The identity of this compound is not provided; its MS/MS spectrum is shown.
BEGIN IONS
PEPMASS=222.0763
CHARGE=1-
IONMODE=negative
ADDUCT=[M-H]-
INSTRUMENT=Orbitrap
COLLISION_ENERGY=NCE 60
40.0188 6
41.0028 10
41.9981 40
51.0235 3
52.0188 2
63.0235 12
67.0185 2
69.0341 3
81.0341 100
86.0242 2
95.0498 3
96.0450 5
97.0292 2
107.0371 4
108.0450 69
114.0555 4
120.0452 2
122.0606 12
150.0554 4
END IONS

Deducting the [M-H]- adduct from the precursor gives 222.0763 + 1.0073 = 223.0836 Da.
Within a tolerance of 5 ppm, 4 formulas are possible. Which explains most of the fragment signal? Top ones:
C6H14ClN5O2 -0.1 ppm, 65%
C12H14FNS +2.1 ppm, 8%
C9H15F2NOS -3.0 ppm, 95%
C11H13NO4 -4.0 ppm, 100%
Only C11H13NO4 explains m/z 150.0554, assigning it to C8H8NO2-; C9H15F2NOS does not.
Highest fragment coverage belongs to C11H13NO4, which deviates by -4.0 ppm and has RDBE 6.
Fragment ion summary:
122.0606 C7H8NO-, loss of C4H4O3
108.0450 C6H6NO-, loss of C5H6O3
81.0341 C5H5O-, loss of C6H7NO3
63.0235 C5H3-, loss of C6H9NO4
41.9981 CNO-, loss of C10H12O3; cyanate
Cleaved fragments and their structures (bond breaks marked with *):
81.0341 *c1ccoc1C
All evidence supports C11H13NO4 with the connectivity Cc1occc1C(=O)NC1(C(=O)O)CCC1.
Similar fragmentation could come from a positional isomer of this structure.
